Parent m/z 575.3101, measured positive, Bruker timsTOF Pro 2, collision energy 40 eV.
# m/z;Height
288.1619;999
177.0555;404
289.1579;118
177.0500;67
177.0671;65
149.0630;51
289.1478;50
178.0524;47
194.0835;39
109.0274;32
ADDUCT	[2M+H]+
FORMULA	C17H21NO3
SMILES	O=C(NCC1CC=CCC1)c1ccc2c(c1)OCCCO2
